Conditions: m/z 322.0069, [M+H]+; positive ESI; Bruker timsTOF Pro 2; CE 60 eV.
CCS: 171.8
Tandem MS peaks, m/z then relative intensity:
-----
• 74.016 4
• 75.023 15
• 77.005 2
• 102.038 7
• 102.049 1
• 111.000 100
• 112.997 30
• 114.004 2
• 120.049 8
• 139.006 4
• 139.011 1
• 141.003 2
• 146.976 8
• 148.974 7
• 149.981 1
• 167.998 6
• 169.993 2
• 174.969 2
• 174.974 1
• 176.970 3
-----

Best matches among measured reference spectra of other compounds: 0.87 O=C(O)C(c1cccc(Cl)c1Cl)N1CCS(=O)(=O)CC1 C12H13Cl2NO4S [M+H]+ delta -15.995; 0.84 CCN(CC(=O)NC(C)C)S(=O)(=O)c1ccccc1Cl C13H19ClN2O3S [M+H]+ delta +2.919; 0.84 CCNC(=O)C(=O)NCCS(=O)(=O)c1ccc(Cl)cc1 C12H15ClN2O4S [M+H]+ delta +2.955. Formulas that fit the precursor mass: C12H13Cl2NO3S (+0.9 ppm), C11H7N5O3S2 (+1.8 ppm), C11H7F4N3S2 (-6.6 ppm); 83 CHNOPSFCl formulas within 10 ppm. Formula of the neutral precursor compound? C12H13Cl2NO3S. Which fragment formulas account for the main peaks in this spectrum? 146.976 C6H5Cl2+; 120.049 C4H10NOS+; 111.000 C6H4Cl+; 102.038 C4H8NS+; 75.023 C6H3+. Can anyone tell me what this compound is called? 2-(3,4-dichlorophenyl)-2-(1-oxo-1lambda4-thiomorpholin-4-yl)acetic acid. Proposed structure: O=C(O)C(c1ccc(Cl)c(Cl)c1)N1CCS(=O)CC1.
